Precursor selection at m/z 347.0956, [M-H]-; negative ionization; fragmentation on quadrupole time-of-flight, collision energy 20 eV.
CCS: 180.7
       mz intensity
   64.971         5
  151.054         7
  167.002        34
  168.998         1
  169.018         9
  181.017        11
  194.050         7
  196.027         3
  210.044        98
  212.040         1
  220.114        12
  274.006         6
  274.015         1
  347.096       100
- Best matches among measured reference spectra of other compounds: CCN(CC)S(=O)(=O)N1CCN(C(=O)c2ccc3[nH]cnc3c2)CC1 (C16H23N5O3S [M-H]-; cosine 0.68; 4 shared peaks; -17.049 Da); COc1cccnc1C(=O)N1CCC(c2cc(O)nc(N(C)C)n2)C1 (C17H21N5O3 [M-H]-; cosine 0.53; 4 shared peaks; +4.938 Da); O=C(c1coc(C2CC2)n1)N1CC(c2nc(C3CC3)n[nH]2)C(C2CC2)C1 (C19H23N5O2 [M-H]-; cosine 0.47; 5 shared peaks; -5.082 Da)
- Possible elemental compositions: C13H21ClN4O3S (+1.7 ppm), C9H14F2N10OS (-3.5 ppm), C16H17FN4O2S (-7.9 ppm), C15H9FN10 (+9.5 ppm); 104 CHNOPSFCl formulas within 10 ppm
- Molecular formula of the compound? C13H21ClN4O3S
- Annotate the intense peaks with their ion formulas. 220.114 C8H18N3O2S-; 210.044 C9H9ClN3O-; 181.017 C8H6ClN2O-; 169.018 C7H6ClN2O-; 167.002 C7H4ClN2O-
- Note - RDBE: 5
- Best-matching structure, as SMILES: CCN(CC)S(=O)(=O)N1CCN(C(=O)c2cc(Cl)c[nH]2)CC1
- State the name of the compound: 4-(4-chloro-1H-pyrrole-2-carbonyl)-N,N-diethylpiperazine-1-sulfonamide
